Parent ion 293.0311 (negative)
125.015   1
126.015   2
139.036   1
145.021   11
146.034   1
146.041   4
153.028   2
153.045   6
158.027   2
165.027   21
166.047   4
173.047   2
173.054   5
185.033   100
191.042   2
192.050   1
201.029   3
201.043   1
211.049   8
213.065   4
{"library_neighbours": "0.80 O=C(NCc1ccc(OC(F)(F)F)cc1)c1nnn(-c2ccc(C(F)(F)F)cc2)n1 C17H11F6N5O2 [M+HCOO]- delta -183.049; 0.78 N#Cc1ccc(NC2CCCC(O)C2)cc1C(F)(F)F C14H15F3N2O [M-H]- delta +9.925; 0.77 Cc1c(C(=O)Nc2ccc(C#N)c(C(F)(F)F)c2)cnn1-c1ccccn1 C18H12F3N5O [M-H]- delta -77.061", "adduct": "[M-H]-", "candidate_formulas": "C11H10ClF3N2O2 (+0.3 ppm), C8H15N4O2PS2 (+3.3 ppm), C12H11FN4S2 (-8.6 ppm); 60 CHNOPSFCl formulas within 10 ppm", "formula": "C11H10ClF3N2O2", "smiles": "O=C(O)C1CCCN1c1ncc(C(F)(F)F)cc1Cl", "name": "1-[3-chloro-5-(trifluoromethyl)pyridin-2-yl]-pyrrolidine-2-carboxylic acid", "instrument": "Bruker timsTOF Pro 2", "collision_energy": "40 eV", "ccs": "227.9"}
